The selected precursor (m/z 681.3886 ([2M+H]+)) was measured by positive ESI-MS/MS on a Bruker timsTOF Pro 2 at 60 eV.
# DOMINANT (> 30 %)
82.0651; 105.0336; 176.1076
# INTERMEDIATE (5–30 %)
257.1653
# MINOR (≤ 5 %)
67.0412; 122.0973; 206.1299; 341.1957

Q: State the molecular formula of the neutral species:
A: C19H24N4O2
Q: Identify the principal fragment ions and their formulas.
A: 176.1076 C11H14NO+, 105.0336 C7H5O+, 82.0651 C5H8N+
Q: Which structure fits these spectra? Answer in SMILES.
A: Cc1nnc(CN2C3CCC2CC(N(C)C(=O)c2ccccc2)C3)o1
